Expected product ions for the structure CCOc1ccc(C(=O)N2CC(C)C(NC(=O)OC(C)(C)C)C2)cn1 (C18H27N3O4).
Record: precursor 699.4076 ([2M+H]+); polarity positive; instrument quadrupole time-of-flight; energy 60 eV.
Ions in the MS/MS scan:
122.0229|52 [C6H4NO2+] 150.0521|15 150.0564|100 [C8H8NO2+] 250.1540|42 [C13H20N3O2+] 294.1464|78 [C14H20N3O4+]
Collision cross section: 266.6
